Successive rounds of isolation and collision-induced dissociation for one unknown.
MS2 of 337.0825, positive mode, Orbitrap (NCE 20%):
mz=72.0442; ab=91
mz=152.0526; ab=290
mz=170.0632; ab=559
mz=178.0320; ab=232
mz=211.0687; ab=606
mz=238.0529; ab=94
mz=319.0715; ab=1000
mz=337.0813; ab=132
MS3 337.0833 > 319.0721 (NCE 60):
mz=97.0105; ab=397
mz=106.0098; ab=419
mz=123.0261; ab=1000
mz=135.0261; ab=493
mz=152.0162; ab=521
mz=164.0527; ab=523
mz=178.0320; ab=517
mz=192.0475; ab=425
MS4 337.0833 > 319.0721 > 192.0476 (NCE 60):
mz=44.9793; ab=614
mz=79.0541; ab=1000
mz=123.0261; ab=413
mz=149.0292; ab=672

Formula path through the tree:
C13H16F3N2O3S+ -(H2O)-> C13H14F3N2O2S+ -(C3H4F3NO)-> C10H10NOS+
- Ion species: [M+H]+
- Give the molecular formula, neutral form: C13H15F3N2O3S
- Proposed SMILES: O=C(CC(=O)N1CCOC(c2cccs2)C1)NCC(F)(F)F
